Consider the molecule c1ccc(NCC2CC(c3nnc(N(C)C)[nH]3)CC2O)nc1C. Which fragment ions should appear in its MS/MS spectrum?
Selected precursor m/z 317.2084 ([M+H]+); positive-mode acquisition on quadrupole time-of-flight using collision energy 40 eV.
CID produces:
mz 191.1300 intens 100 "C10H15N4+", mz 163.0985 intens 56 "C8H11N4+", mz 121.0769 intens 49 "C7H9N2+", mz 176.1060 intens 17, mz 175.0983 intens 12 "C9H11N4+", mz 179.1306 intens 8 "C9H15N4+", mz 109.0767 intens 8 "C6H9N2+", mz 92.0504 intens 7 "C6H6N+", mz 125.0830 intens 5 "C5H9N4+", mz 189.1142 intens 3 "C10H13N4+", mz 135.0916 intens 3 "C8H11N2+", mz 161.0829 intens 3 "C8H9N4+", mz 126.0914 intens 2, mz 79.0549 intens 2 "C6H7+"
Ion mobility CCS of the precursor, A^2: 180.9
